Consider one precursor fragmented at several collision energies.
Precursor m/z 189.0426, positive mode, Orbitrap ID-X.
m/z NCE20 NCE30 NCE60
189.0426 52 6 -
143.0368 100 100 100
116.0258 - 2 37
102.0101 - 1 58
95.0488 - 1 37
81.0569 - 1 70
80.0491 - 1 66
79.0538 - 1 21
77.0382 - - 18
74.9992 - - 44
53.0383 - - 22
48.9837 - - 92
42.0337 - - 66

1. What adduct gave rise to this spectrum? [M+H]+
2. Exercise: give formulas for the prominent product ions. 143.0368 C6H8ClN2+, 80.0491 C5H6N+
3. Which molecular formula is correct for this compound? C7H9ClN2O2
4. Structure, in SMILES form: Cc1nn(CC(=O)O)c(C)c1Cl
